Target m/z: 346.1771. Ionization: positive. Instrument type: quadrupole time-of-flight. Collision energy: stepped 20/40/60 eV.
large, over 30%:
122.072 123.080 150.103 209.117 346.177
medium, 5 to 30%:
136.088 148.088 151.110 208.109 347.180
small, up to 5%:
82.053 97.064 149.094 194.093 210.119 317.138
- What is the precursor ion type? [M+H]+
- Formula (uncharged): C18H23N3O4
- Exercise: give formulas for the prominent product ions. 208.109 C10H14N3O2+; 150.103 C8H12N3+; 148.088 C8H10N3+; 136.088 C7H10N3+; 123.080 C8H11O+; 122.072 C6H8N3+
- Propose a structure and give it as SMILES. CCOc1ccccc1OCc1nnc2n1CCC(C(=O)OC)CC2
